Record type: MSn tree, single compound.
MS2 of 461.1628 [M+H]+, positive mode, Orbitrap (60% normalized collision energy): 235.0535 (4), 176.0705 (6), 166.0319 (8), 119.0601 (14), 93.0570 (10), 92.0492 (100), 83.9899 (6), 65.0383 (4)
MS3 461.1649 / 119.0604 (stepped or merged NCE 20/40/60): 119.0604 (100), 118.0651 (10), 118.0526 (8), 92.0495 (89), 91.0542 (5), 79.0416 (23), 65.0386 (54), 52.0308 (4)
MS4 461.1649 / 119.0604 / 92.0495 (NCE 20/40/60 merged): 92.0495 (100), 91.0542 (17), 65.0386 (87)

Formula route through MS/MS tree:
C25H25N4O3S+, minus C18H18N2O3S gives C7H7N2+, minus CHN gives C6H6N+
- Determine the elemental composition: C25H24N4O3S
- Proposed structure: COc1ccc(N2C(=O)C(CC(=O)Nc3cccc(C)c3)N(Cc3ccncc3)C2=S)cc1
- Which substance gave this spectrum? 2-[1-(4-methoxyphenyl)-5-oxo-3-(4-pyridinylmethyl)-2-thioxo-4-imidazolidinyl]-N-(3-methylphenyl)acetamide
